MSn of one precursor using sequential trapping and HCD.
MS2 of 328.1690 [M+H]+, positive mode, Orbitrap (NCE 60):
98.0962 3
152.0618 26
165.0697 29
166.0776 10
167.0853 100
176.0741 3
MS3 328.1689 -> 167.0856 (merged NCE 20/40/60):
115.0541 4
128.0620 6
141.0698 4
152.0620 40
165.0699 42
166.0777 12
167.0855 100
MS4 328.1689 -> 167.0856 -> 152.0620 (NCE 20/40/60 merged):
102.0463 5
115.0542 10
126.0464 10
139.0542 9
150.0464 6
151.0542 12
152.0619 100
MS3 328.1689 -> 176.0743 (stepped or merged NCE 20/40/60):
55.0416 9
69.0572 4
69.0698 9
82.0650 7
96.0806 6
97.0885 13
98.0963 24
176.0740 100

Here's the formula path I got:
C23H22NO+ -(C10H11NO)-> C13H11+ -(CH3)-> C12H8+
Question: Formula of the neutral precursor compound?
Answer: C23H21NO
Question: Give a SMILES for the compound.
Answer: O=C(NC(c1ccccc1)c1ccccc1)C1CC1c1ccccc1
